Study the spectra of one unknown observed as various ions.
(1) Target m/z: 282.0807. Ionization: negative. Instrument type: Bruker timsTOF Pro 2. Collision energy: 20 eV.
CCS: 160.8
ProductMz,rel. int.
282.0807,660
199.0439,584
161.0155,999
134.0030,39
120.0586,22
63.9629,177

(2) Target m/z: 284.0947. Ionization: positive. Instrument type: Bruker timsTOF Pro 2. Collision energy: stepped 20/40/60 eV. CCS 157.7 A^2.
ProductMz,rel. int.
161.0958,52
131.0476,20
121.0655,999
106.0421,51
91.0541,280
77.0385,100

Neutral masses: 283.0880 from 282.0807 as [M-H]-, 283.0874 from 284.0947 as [M+H]+.
1. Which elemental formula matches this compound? C13H17NO4S
2. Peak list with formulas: from the [M+H]+ precursor, 121.0655 C8H9O+, 106.0421 C7H6O+, 91.0541 C7H7+, 77.0385 C6H5+
3. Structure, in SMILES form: O=C(CS(=O)(=O)Cc1cccc(OC)c1)NC1CC1
4. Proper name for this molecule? N-cyclopropyl-2-[(3-methoxyphenyl)methanesulfonyl]acetamide
